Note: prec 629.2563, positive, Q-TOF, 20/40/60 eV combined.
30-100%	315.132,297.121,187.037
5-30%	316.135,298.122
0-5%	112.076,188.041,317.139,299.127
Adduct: [2M+H]+. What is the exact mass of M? 314.1242. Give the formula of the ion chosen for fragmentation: C30H35F6N4O4+. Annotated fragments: 315.132 C15H18F3N2O2+, 297.121 C15H16F3N2O+, 112.076 C6H10NO+. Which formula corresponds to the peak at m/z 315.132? C15H18F3N2O2+. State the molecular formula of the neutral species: C15H17F3N2O2. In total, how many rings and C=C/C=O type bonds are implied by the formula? 7. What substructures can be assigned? amide, lactam, benzene ring, trifluoromethyl. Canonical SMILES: Cc1ccc(C(=O)NCC2CCCC(=O)N2)cc1C(F)(F)F.
